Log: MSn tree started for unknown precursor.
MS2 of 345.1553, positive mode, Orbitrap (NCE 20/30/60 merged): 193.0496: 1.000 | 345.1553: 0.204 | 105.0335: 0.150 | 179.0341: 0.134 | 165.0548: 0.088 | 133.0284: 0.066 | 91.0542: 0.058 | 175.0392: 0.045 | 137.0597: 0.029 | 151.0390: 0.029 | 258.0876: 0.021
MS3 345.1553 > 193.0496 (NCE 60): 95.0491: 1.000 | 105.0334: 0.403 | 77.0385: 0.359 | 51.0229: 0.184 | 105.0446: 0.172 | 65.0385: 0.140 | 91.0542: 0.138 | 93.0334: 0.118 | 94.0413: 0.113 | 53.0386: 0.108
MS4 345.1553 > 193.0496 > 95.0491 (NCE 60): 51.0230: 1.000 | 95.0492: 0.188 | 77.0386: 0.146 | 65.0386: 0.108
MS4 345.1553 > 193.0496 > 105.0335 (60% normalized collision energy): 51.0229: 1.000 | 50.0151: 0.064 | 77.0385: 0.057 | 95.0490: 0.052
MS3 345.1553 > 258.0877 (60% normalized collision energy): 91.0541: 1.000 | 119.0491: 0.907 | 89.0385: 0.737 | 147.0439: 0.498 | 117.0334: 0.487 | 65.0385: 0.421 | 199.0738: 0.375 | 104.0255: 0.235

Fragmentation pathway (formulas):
C17H21N4O4+ -(C7H12N4)-> C10H9O4+ -(C3H4O3)-> C7H5O+
Question: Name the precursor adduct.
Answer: [M+H]+
Question: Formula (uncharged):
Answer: C17H20N4O4
Question: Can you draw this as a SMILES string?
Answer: COc1cc(C)c(C(=O)N2CCCC2c2nncn2C)cc1C(=O)O
